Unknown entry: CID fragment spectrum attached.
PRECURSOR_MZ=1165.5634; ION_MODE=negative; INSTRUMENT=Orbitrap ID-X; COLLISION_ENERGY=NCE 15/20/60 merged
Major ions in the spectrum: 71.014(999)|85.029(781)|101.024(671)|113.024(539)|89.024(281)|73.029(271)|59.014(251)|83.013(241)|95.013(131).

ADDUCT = [M+HCOO]-
FORMULA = C54H88O24
SMILES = CC(=O)OC1CC(C)(C)CC2C13C(O)CC1(C)C4(C)CCC5C(C)(C)C(OC6OCC(OC7OC(CO)C(O)C(O)C7OC7OCC(O)C(O)C7O)C(O)C6OC6OC(CO)C(O)C(O)C6O)CCC5(C)C4CCC21OC3O
